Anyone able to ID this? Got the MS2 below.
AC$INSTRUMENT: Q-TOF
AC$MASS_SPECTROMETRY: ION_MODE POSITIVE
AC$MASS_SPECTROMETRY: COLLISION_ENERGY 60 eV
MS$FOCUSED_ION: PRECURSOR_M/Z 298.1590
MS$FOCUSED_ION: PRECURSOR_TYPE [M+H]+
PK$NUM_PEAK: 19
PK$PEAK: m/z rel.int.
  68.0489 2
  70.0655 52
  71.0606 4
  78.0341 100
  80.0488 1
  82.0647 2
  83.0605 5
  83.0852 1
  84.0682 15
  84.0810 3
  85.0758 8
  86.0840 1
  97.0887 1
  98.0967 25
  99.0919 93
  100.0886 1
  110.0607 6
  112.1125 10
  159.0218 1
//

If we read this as [M+H]+, the neutral should be 298.1590 - 1.0073 = 297.1517 Da.
Elemental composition C14H23N3O2S (+2.1 ppm, RDBE 5), picked from 20 formulas within 10 ppm.
Going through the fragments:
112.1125 C7H14N+, loss of C7H10N2O2S
99.0919 C5H11N2+, loss of C9H13NO2S
98.0967 C6H12N+, loss of C8H12N2O2S
85.0758 C4H9N2+, loss of C10H15NO2S
84.0682 C4H8N2+, loss of C10H16NO2S
83.0605 C4H7N2+, loss of C10H17NO2S
78.0341 C5H4N+, loss of C9H20N2O2S
71.0606 C3H7N2+, loss of C11H17NO2S
70.0655 C4H8N+, loss of C10H16N2O2S
What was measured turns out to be CN1CCN(S(=O)(=O)c2cccnc2)CC1C(C)(C)C, i.e. C14H23N3O2S.
